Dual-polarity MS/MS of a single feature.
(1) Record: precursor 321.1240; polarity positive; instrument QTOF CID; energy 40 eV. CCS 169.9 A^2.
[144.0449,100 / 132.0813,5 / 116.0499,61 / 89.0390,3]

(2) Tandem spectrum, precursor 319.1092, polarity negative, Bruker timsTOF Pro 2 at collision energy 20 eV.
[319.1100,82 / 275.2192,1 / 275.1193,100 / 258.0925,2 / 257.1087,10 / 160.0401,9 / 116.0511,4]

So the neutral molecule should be 320.1167 from 321.1240 as [M+H]+; 320.1165 from 319.1092 as [M-H]-.
Which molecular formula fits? C19H16N2O3. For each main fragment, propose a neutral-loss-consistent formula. from the [M-H]- precursor, 275.1193 C18H15N2O-, 257.1087 C18H13N2-, 160.0401 C9H6NO2-, 116.0511 C8H6N-. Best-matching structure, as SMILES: O=C(O)C1Cc2ccccc2CN1C(=O)c1cccc2cc[nH]c12.
